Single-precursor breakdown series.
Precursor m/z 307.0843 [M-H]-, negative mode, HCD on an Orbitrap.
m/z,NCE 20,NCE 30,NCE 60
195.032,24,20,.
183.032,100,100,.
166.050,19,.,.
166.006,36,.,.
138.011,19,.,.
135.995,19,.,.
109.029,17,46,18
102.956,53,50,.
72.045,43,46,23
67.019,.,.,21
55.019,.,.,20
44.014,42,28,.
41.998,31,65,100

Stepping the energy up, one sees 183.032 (C8H8ClN2O-) lose its lead to 41.998 (CNO-).
Question: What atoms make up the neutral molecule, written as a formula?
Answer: C15H17ClN2O3
Question: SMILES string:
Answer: O=C(NCCC(O)c1ccco1)NCc1ccc(Cl)cc1
